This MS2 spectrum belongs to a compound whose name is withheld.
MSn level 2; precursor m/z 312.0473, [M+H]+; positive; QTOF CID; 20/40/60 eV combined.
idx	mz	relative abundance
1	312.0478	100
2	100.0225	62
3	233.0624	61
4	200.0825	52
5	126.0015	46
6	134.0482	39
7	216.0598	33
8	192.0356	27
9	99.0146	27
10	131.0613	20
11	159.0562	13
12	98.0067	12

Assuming [M+H]+, subtracting the adduct gives 312.0473 - 1.0073 = 311.0400 Da for the neutral.
Even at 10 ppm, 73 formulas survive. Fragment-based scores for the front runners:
C12H13N3O3S2 +0.6 ppm, 100%
C11H15ClFNO4S +1.9 ppm, 100%
C10H15FNO5PS +2.5 ppm, 100%
C7H8F3N7O2S -3.9 ppm, 100%
Equal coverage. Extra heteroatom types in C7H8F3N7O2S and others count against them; C12H13N3O3S2 stands (+0.6 ppm, RDBE 8).
Can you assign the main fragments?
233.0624 C11H11N3OS+, loss of CH3O2S
216.0598 C11H10N3S+, loss of CH4O3S
134.0482 C7H6N2O+, loss of C5H8NO2S2
126.0015 C5H4NOS+, loss of C7H10N2O2S
100.0225 C4H6NS+, loss of C8H8N2O3S
Assign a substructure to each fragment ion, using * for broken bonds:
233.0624 *Nc1ccccc1NC(=O)c1cnc(C)s1
134.0482 *Nc1ccccc1NC(*)=O
126.0015 *C(=O)c1cnc(C)s1
100.0225 *c1cnc(C)s1
Our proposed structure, N(C(=O)c1cnc(C)s1)c1ccccc1NS(C)(=O)=O, matches the formula C12H13N3O3S2.
